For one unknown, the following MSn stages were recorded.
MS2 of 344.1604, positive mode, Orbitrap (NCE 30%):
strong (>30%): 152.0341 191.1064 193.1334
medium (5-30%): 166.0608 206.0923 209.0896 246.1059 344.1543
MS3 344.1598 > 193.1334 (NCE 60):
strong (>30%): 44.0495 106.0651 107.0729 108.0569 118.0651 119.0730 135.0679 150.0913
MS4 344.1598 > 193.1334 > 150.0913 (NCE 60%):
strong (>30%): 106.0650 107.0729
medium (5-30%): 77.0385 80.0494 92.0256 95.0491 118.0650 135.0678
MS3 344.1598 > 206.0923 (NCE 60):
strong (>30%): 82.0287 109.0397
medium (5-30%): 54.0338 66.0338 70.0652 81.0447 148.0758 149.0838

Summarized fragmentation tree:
C18H22N3O4+ -(C7H5NO3)-> C11H17N2O+ -(C2H5N)-> C9H12NO+
C18H22N3O4+ -(C8H10O2)-> C10H12N3O2+
{"adduct": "[M+H]+", "formula": "C18H21N3O4", "smiles": "COc1cccc(N2CCN(C(=O)c3c[nH]c(=O)cc3OC)CC2)c1", "name": "4-methoxy-5-[4-(3-methoxyphenyl)piperazine-1-carbonyl]-1,2-dihydropyridin-2-one"}
